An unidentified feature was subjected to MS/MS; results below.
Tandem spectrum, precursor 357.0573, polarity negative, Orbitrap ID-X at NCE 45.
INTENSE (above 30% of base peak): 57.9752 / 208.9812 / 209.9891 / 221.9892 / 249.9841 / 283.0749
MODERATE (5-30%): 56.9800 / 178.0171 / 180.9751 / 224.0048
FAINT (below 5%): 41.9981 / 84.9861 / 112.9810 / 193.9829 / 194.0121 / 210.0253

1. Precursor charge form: [M-H]-
2. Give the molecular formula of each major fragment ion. 249.9841 C10H5ClN3OS-; 224.0048 C9H7ClN3S-; 221.9892 C9H5ClN3S-; 209.9891 C8H5ClN3S-; 57.9752 CNS-
3. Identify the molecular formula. C17H15ClN4OS
4. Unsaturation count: 12
5. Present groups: amide; thioether; benzene ring; aryl chloride
6. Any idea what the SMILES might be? Cc1ccccc1NC(=O)CSc1n[nH]c(-c2ccc(Cl)cc2)n1
